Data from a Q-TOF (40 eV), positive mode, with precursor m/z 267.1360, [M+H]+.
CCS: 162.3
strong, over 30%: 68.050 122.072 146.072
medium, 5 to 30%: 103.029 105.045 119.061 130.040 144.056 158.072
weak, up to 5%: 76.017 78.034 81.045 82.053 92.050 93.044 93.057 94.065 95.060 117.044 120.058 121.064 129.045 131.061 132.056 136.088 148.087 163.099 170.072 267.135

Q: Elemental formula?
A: C14H14N6
Q: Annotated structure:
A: N#Cc1cccnc1N1CCn2c(nnc2C2CC2)C1
